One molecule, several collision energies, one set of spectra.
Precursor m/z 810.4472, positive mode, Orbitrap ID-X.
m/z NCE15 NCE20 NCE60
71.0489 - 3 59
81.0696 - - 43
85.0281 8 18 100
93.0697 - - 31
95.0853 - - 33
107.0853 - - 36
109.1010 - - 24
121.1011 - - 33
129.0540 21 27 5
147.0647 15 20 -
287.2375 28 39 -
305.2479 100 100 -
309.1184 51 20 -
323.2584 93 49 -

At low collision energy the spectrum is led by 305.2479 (C20H33O2+); at high energy, 85.0281 (C4H5O2+) takes over.
Q: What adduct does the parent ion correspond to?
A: [M+NH4]+
Q: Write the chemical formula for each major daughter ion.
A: 323.2584 C20H35O3+; 309.1184 C12H21O9+; 305.2479 C20H33O2+; 147.0647 C6H11O4+; 129.0540 C6H9O3+; 121.1011 C9H13+; 109.1010 C8H13+; 107.0853 C8H11+
Q: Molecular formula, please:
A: C38H64O17
Q: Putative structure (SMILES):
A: CC1OC(OC2C(CO)OC(OC3CCC4(C)C5CCC(C)(C(CO)OC6OC(CO)C(O)C(O)C6O)CC5=CCC4C3(C)C)C(O)C2O)C(O)C(O)C1O
